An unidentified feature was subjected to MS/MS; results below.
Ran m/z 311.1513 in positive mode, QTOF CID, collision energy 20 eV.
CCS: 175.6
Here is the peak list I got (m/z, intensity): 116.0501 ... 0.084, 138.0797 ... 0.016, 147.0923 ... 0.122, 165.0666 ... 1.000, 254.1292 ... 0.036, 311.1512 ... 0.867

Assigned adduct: [M+H]+. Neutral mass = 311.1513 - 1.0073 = 310.1440 Da.
Formula: C17H18N4O2, +3.4 ppm, RDBE 11 (one of 32 candidates at 10 ppm).
Annotated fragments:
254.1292 C15H16N3O+, loss of C2H3NO
165.0666 C8H9N2O2+, loss of C9H10N2
147.0923 C9H11N2+, loss of C8H8N2O2
116.0501 C8H6N+, loss of C9H13N3O2
Likely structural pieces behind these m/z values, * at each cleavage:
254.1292 *c1ccc(CN(C)C(=O)Nc2nc(C)ccc2*)cc1
165.0666 *C(=O)Nc1nc(C)ccc1OC
147.0923 *N(C)Cc1ccc(C#N)cc1
116.0501 *Cc1ccc(C#N)cc1
Output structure COc1ccc(C)nc1NC(=O)N(C)Cc1ccc(C#N)cc1, formula C17H18N4O2.
